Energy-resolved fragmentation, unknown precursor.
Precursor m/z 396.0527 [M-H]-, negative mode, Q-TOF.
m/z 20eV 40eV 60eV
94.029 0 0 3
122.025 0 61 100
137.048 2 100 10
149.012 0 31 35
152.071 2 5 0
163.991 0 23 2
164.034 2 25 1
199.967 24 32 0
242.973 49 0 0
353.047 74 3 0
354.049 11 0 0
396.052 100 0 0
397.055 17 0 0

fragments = 353.047 C16H15Cl2N2O3-; 242.973 C9H5Cl2N2O2-; 199.967 C8H4Cl2NO-; 164.034 C8H6NO3-; 163.991 C8H3ClNO-
formula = C17H17Cl2N3O4
smiles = COc1ccc(OC)c(NC(=O)CNc2cc(C(N)=O)c(Cl)cc2Cl)c1
